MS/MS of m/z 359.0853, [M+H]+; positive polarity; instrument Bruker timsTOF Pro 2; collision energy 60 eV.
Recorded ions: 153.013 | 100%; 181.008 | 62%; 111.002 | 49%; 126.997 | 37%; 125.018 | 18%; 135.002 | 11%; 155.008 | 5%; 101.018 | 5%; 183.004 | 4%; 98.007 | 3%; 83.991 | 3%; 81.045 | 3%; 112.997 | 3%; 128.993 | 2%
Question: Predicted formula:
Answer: C21H14N2O2S
Question: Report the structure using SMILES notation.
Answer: O=C1C2C3c4ccccc4C(c4ccccc43)C2C(=O)N1c1nccs1
